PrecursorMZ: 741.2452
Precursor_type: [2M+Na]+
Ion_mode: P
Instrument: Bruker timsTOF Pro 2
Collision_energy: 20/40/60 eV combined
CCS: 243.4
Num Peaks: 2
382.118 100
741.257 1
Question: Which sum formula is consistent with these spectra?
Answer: C18H18FN3O4
Question: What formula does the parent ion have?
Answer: C36H36F2N6NaO8+
Question: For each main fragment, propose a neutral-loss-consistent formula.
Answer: 382.118 C18H18FN3NaO4+
